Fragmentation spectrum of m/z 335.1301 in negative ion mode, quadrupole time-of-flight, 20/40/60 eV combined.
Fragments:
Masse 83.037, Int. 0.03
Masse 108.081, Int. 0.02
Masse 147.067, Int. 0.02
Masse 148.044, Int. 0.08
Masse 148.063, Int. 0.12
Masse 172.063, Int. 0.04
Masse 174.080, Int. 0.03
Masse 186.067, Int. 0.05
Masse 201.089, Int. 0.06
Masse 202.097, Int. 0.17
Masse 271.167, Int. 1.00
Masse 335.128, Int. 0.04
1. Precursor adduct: [M-H]-
2. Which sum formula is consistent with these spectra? C14H20N6O2S
3. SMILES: Cc1cc(N2CC(S(=O)(=O)NC3CCCC3)C2)n2ncnc2n1
4. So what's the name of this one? N-cyclopentyl-1-{5-methyl-[1,2,4]triazolo[1,5-a]pyrimidin-7-yl}azetidine-3-sulfonamide
